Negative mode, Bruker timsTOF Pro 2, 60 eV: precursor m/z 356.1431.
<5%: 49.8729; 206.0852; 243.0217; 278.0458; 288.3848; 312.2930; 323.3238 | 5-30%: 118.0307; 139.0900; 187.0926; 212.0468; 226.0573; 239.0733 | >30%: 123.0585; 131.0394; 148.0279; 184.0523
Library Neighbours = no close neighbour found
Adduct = [M+HCOO]-
Neutral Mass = 311.1445
Formula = C15H19F2N3O2
Fragments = 226.0573 C10H8F2N2O2-, 148.0279 C7H4N2O2-
Rdbe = 7
Smiles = C#CC(NC(=O)NCc1cccnc1OCC(F)F)C(C)C
Name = 1-{[2-(2,2-difluoroethoxy)pyridin-3-yl]methyl}-3-(4-methylpent-1-yn-3-yl)urea
